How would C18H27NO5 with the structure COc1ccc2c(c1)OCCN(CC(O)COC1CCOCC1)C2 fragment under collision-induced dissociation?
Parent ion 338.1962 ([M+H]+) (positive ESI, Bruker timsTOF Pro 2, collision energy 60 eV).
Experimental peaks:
STRONG: m/z 100.076 [C5H10NO+] 130.087 [C6H12NO2+] 105.071 [C8H9+]
MEDIUM: m/z 118.087 [C5H12NO2+] 67.055 [C5H7+] 98.061 [C5H8NO+] 77.040 [C6H5+] 91.055 [C7H7+] 137.060 [C8H9O2+] 85.065 [C5H9O+] 70.066 [C4H8N+] 99.068 [C5H9NO+] 86.060 [C4H8NO+] 79.055 [C6H7+] 82.066 [C5H8N+] 121.065 [C8H9O+] 85.053 [C4H7NO+] 109.065 [C7H9O+] 135.081 [C9H11O+] 103.055 [C8H7+]
